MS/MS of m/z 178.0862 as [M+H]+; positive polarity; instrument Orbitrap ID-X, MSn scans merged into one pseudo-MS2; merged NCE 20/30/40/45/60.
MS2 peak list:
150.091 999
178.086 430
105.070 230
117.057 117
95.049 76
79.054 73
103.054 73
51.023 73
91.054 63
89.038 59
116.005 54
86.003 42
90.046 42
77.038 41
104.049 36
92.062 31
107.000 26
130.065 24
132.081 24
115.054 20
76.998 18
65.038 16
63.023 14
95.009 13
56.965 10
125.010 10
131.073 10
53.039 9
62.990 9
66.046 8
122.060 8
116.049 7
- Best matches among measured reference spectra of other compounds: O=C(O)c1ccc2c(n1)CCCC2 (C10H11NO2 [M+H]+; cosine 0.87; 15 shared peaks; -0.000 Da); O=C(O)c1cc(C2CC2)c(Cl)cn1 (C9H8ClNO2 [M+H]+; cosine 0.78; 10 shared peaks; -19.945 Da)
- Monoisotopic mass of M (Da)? 177.0790
- Formula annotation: C10H11NO2
- Can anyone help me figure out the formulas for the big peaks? 150.091 C9H12NO+, 117.057 C8H7N+, 104.049 C7H6N+, 103.054 C8H7+, 90.046 C7H6+, 89.038 C7H5+
- SMILES: O=C(O)c1cc2c(cn1)CCCC2
